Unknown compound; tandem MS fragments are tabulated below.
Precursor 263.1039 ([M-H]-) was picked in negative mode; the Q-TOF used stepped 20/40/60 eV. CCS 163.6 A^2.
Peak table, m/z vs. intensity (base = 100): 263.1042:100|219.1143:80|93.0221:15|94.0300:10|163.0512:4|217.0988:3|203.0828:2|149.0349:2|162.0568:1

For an [M-H]- ion, the uncharged species has mass 263.1039 + 1.0073 = 264.1112 Da.
18 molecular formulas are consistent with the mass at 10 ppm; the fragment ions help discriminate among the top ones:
C13H16N2O4 +0.6 ppm, 94%
C8H17ClN6O2 +3.9 ppm, 27%
C7H17N6O3P +4.5 ppm, 25%
C11H13FN6O -8.7 ppm, 23%
Best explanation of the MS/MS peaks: C13H16N2O4 (+0.6 ppm, RDBE 7).
The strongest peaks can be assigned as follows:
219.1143 C12H15N2O2-, loss of carbon dioxide (CO2)
217.0988 C12H13N2O2-, loss of formic acid (or H2O + CO) (CH2O2)
163.0512 C8H7N2O2-, loss of C5H8O2
94.0300 C5H4NO-, loss of C8H11NO3
93.0221 C5H3NO-, loss of C8H12NO3
Fragmentation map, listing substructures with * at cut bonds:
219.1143 *C1CCN(C(=O)c2cncc(O)c2)C(C)C1
217.0988 *C1CCN(C(=O)c2cncc(O)c2)C(C)C1
94.0300 *c1cncc(O)c1
93.0221 *c1cncc(O)c1
Structure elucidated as CC1CC(C(=O)O)CCN1C(=O)c1cncc(O)c1; its formula is C13H16N2O4.
